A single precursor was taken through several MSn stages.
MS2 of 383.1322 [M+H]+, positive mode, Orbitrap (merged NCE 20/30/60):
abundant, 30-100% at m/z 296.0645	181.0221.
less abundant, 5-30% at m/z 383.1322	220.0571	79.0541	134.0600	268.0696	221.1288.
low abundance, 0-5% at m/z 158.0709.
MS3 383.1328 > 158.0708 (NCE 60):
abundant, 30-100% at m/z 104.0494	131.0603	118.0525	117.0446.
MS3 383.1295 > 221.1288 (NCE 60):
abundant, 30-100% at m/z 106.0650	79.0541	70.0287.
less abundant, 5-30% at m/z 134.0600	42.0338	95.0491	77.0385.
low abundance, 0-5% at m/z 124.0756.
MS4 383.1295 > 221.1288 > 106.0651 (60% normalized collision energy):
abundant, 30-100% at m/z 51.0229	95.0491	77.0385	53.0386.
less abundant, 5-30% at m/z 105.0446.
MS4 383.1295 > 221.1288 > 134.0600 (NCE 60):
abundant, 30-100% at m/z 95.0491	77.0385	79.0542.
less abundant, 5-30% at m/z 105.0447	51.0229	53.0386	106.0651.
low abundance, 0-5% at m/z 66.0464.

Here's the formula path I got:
C17H18F3N4O3+ -(C5HF3N2O)-> C12H17N2O2+ -(C5H9NO2)-> C7H8N+
C17H18F3N4O3+ -(C5HF3N2O)-> C12H17N2O2+ -(C4H9NO)-> C8H8NO+
Identify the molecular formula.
C17H17F3N4O3
Proposed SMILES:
Cc1c(NC(=O)c2cc(C(F)(F)F)[nH]n2)cccc1C(=O)N1CCOCC1
